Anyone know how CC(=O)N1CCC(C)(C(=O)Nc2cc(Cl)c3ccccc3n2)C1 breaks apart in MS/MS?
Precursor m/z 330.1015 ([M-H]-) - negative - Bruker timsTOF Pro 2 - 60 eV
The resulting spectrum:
236.0830 3
209.0719 10
177.0227 100
141.0458 56
140.0368 3
112.0774 6
98.0614 2
CCS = 183.5
